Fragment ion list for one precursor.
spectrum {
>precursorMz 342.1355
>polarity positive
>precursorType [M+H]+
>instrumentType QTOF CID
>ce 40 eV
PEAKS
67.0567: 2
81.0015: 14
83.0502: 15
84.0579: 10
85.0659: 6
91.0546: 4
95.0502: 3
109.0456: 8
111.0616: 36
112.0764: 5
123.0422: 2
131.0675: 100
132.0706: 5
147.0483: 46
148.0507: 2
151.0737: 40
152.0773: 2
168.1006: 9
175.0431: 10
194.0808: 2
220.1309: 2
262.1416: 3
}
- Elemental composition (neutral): C14H22F3NO3S
- SMILES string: CS(=O)(=O)CC1(CC(=O)NC2CCC(C(F)(F)F)CC2)CC1
